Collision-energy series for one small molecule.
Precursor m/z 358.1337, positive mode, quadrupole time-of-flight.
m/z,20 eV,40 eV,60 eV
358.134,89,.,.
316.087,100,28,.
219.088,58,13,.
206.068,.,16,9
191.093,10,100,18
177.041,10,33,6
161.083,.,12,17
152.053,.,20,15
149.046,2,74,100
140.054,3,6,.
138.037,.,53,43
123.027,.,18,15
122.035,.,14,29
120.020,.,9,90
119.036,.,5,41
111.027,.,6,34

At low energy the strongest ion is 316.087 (C14H14N5O2S+), but at high energy 149.046 (C6H5N4O+) outgrows it.
1. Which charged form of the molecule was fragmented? [M+H]+
2. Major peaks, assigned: 316.087 C14H14N5O2S+, 219.088 C10H11N4O2+, 206.068 C8H8N5O2+, 191.093 C9H11N4O+, 177.041 C7H5N4O2+, 161.083 C8H9N4+, 152.053 C8H10NS+, 149.046 C6H5N4O+
3. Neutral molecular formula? C17H19N5O2S
4. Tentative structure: CC(C)n1ncc2c(=O)n(CC(=O)N3CCc4sccc4C3)cnc21
